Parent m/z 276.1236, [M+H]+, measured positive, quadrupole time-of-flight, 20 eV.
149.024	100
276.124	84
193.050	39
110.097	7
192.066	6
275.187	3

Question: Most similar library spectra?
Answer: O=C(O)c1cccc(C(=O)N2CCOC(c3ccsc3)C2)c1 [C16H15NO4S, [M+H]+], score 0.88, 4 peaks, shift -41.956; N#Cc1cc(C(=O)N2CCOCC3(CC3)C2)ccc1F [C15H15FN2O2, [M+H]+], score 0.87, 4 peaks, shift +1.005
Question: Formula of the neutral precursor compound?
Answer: C15H17NO4
Question: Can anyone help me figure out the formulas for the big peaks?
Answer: 193.050 C10H9O4+, 192.066 C10H10NO3+, 149.024 C8H5O3+, 110.097 C7H12N+
Question: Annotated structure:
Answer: O=C(O)c1cccc(C(=O)N2CCOC3CCCC32)c1
